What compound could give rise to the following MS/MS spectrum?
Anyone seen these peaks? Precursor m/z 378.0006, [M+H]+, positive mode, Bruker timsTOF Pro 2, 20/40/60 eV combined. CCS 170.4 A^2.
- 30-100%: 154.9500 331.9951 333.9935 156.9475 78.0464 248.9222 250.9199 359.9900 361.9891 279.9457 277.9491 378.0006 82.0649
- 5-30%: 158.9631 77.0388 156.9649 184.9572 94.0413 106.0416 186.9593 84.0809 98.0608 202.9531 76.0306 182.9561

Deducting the [M+H]+ adduct from the precursor gives 378.0006 - 1.0073 = 376.9933 Da.
The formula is C13H16BrNO5S (+0.2 ppm, RDBE 6).
Peak-by-peak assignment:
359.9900 C13H15BrNO4S+, loss of water (H2O)
331.9951 C12H15BrNO3S+, loss of formic acid (or H2O + CO) (CH2O2)
277.9491 C8H9BrNO3S+, loss of C5H8O2
248.9222 C7H6BrO3S+, loss of C6H11NO2
156.9649 C6H6Br+, loss of C7H11NO5S
154.9500 C6H4Br+, loss of C7H13NO5S
82.0649 C5H8N+, loss of C8H9BrO5S
78.0464 C6H6+, loss of C7H11BrNO5S
77.0388 C6H5+, loss of C7H12BrNO5S; phenyl
Name: 1-(5-bromo-2-methoxybenzenesulfonyl)piperidine-4-carboxylic acid; Formula: C13H16BrNO5S; SMILES: COc1ccc(Br)cc1S(=O)(=O)N1CCC(C(=O)O)CC1
